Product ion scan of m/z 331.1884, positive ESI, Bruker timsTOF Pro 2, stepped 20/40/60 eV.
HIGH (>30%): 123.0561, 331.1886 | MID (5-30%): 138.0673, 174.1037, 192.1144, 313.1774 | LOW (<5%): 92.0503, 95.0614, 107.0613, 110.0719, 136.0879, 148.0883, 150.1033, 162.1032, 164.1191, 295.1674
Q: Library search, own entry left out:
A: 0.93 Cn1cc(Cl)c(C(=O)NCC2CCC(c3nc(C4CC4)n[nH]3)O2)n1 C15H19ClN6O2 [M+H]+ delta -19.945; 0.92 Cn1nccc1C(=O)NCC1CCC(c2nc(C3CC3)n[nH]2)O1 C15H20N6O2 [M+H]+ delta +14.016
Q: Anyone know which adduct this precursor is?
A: [M+H]+
Q: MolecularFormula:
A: C16H22N6O2
Q: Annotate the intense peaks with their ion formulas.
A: 313.1774 C16H21N6O+, 192.1144 C10H14N3O+, 174.1037 C10H12N3+, 162.1032 C9H12N3+, 148.0883 C8H10N3+, 138.0673 C6H8N3O+, 123.0561 C6H7N2O+
Q: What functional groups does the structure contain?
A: amide; pyrazole
Q: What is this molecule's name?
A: N-{[(2R,5S)-5-(3-cyclopropyl-1H-1,2,4-triazol-5-yl)oxolan-2-yl]methyl}-1,4-dimethyl-1H-pyrazole-3-carboxamide
Q: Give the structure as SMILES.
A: Cc1cn(C)nc1C(=O)NCC1CCC(c2nc(C3CC3)n[nH]2)O1
